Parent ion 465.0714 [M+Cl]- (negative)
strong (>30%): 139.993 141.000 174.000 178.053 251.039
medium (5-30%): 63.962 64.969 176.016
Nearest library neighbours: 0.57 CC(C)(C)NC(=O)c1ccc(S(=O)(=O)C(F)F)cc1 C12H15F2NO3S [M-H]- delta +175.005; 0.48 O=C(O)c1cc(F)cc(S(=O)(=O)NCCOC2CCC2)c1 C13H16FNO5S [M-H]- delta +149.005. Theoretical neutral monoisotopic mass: 430.1021. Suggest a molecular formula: C21H22N2O4S2. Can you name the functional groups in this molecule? amide; sulfonamide; benzene ring; thiophene. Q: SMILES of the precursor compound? CN(CC1CCCO1)S(=O)(=O)c1ccc(C(=O)Nc2ccc3sccc3c2)cc1. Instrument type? Orbitrap ID-X. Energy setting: NCE 60.
